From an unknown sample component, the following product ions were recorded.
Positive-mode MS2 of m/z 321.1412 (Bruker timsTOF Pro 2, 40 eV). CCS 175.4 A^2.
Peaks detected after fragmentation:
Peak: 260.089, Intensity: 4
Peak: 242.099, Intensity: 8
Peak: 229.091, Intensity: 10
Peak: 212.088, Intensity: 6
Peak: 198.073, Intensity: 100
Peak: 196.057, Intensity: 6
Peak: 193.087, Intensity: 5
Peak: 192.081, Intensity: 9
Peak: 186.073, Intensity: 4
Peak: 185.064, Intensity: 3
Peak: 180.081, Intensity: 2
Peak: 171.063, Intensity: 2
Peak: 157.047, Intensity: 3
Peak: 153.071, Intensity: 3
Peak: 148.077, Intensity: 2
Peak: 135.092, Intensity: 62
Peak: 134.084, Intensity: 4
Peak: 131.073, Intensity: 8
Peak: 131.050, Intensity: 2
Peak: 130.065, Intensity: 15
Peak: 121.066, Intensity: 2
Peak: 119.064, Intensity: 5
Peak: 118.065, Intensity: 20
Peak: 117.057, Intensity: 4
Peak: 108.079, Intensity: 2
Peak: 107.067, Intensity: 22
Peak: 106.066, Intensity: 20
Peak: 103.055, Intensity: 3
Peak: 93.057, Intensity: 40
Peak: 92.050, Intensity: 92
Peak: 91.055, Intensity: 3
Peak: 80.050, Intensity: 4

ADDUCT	[M+H]+
FORMULA	C17H18F2N2O2
NAME	2-[3-(difluoromethoxy)phenyl]-4-[(pyridin-2-yl)methyl]morpholine
SMILES	FC(F)Oc1cccc(C2CN(Cc3ccccn3)CCO2)c1
